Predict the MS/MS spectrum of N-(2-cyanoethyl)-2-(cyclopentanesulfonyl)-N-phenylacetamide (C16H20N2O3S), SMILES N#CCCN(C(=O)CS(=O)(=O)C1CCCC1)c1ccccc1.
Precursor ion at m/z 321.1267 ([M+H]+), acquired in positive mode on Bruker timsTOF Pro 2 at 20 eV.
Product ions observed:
106.066 (15, C7H8N+), 147.092 (41, C9H11N2+), 171.092 (10, C11H11N2+), 173.072 (17, C10H9N2O+), 189.103 (100, C11H13N2O+), 193.044 (20, C9H9N2OS+), 235.054 (45, C11H11N2O2S+), 321.128 (20, C16H21N2O3S+)
Ion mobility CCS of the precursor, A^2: 171.1
